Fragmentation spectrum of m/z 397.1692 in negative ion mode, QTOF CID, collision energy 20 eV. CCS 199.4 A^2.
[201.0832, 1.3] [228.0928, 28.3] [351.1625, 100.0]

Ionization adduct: [M+HCOO]-
Formula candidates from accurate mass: C20H21FN4O (+3.0 ppm), C15H27F2N2O3P (-4.9 ppm), C11H25ClN8O3 (-8.0 ppm), C19H29ClN2S (-8.5 ppm); 50 CHNOPSFCl formulas within 10 ppm
Formula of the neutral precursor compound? C20H21FN4O
MS2 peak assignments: 351.1625 C20H20FN4O-; 228.0928 C13H11FN3-
Rings/DBs: 12
Inferred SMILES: O=C(NC1CC=CCC1)N1CCc2nnc(-c3cccc(F)c3)cc2C1
What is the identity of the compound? N-(cyclohex-3-en-1-yl)-3-(3-fluorophenyl)-5H,6H,7H,8H-pyrido[4,3-c]pyridazine-6-carboxamide
